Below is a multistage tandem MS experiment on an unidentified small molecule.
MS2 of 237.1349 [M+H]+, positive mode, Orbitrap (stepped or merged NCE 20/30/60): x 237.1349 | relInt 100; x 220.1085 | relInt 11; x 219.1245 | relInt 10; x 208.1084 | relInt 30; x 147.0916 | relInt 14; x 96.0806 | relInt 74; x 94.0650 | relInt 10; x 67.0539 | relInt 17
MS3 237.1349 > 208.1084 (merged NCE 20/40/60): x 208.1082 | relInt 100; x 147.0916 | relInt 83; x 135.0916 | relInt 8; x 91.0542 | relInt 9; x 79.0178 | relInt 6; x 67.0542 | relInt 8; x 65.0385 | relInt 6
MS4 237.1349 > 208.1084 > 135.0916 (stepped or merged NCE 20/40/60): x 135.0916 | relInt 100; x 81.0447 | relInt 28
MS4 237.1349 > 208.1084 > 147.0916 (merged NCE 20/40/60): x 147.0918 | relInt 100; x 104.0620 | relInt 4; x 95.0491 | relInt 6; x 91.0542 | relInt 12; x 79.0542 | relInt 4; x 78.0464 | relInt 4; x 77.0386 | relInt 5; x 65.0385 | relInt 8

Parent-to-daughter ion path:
C11H17N4O2+ -(CH3N)-> C10H14N3O2+ -(C2H3NO2)-> C8H11N2+
C11H17N4O2+ -(CH3N)-> C10H14N3O2+ -(CH3NO2)-> C9H11N2+
{"formula": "C11H16N4O2", "smiles": "C1n2nc(C(N)=O)cc2COC12CCNCC2"}
